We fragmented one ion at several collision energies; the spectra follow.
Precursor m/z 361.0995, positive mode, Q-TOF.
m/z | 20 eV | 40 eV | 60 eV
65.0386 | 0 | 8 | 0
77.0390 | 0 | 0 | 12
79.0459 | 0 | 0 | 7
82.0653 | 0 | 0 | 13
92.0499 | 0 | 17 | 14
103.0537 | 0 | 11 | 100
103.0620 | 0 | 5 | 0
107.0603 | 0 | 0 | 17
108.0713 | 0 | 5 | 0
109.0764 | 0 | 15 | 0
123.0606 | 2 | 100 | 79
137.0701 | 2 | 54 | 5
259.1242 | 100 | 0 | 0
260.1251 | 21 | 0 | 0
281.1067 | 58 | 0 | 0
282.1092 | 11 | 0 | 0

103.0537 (C8H7+) becomes the base peak at high energy, while 259.1242 (C15H16FN2O+) holds that role at low energy.
{"adduct": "[M+Na]+", "fragments": "281.1067 C15H15FN2NaO+, 259.1242 C15H16FN2O+, 137.0701 C7H9N2O+, 123.0606 C8H8F+, 109.0764 C6H9N2+, 107.0603 C6H7N2+, 103.0537 C8H7+, 92.0499 C6H6N+", "formula": "C16H19FN2O3S", "smiles": "COc1cc(NC(C)c2ccccc2F)ccc1NS(C)(=O)=O"}
